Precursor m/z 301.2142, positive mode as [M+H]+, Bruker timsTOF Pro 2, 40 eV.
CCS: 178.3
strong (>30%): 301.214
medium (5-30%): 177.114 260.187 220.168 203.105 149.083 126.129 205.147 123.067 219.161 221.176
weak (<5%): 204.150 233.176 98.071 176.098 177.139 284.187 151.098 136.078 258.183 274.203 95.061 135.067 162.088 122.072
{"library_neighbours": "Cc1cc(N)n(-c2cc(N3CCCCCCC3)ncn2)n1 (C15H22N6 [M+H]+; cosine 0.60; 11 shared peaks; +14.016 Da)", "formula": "C16H24N6", "fragments": "284.187 C16H22N5+; 204.150 C12H18N3+; 203.105 C9H11N6+; 126.129 C8H16N+; 98.071 C4H8N3+", "neutral_losses": "H3N (ammonia) to 284.187", "groups": "piperidine, pyrazole, pyrimidine", "smiles": "C1CN(c2cc(-n3nc(C)cc3N)ncn2)CCC1C(C)C", "name": "3-methyl-1-{6-[4-(propan-2-yl)piperidin-1-yl]pyrimidin-4-yl}-1H-pyrazol-5-amine"}
